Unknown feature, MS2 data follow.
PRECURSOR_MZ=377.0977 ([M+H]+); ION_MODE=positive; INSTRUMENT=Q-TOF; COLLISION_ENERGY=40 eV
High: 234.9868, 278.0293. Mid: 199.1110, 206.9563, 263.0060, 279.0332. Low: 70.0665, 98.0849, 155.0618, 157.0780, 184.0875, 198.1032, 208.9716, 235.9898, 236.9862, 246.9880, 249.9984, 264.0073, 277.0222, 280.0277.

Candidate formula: C17H21BrN4O
Structural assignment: N#Cc1ccc(N2CCN(CC(=O)N3CCCC3)CC2)c(Br)c1
